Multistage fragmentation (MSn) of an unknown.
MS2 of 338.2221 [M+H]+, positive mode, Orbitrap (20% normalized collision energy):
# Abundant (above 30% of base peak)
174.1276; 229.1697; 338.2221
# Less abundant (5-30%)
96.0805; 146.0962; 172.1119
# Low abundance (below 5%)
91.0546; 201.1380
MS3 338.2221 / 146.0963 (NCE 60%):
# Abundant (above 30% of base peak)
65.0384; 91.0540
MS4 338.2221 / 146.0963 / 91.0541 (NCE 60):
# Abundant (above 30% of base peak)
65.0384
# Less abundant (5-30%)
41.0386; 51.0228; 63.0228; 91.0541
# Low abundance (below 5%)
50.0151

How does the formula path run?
C21H28N3O+, minus C11H16N2O gives C10H12N+, minus C3H5N gives C7H7+
Question: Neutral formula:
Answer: C21H27N3O
Question: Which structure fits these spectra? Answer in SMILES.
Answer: C1(Oc2ccnc(C)c2)CN(C2CCN(Cc3ccccc3)CC2)C1
